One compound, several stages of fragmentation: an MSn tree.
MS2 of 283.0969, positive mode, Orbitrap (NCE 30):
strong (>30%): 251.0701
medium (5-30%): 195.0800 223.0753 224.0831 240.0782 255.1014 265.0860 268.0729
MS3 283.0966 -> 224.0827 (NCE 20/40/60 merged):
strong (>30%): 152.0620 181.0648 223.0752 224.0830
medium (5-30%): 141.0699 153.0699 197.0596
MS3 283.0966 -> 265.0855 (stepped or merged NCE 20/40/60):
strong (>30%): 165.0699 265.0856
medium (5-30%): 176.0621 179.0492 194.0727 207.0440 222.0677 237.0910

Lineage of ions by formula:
C17H15O4+ -(C2H3O2)-> C15H12O2+
C17H15O4+ -(H2O)-> C17H13O3+
adduct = [M+H-H2O]+
formula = C17H16O5
smiles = COc1cccc(C(O)C2OC(=O)c3ccccc32)c1OC
name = 3-[(2,3-dimethoxyphenyl)(hydroxy)methyl]-2-benzofuran-1(3H)-one
